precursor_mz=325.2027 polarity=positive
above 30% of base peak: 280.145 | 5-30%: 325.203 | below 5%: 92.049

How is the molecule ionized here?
[M+H]+
Formula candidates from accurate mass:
C19H24N4O (+1.3 ppm), C12H21FN10 (+6.0 ppm), C19H29FOS (+9.6 ppm); 24 CHNOPSFCl formulas within 10 ppm
MolecularFormula:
C19H24N4O
Peak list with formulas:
280.145 C17H18N3O+
Q: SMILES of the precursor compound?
CN(C)CCN(Cc1cccnc1)C(=O)C1CC1c1cccnc1
Which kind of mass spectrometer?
Bruker timsTOF Pro 2
Which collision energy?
20 eV
CCS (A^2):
182.4
